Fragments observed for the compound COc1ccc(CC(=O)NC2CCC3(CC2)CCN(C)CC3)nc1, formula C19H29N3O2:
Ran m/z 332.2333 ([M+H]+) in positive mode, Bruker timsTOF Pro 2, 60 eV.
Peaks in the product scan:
- large: 79.055 [C6H7+] / 92.050 [C6H6N+] / 124.076 [C7H10NO+] / 150.055 [C8H8NO2+] / 166.159 [C11H20N+]
- medium: 77.039 [C6H5+] / 80.050 [C5H6N+] / 91.055 [C7H7+] / 93.070 [C7H9+] / 94.066 [C6H8N+] / 109.053 [C6H7NO+] / 112.112 [C7H14N+] / 118.028 [C7H4NO+] / 122.060 [C7H8NO+] / 123.067 [C7H9NO+] / 209.164 [C12H21N2O+]
Ion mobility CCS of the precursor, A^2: 193.8
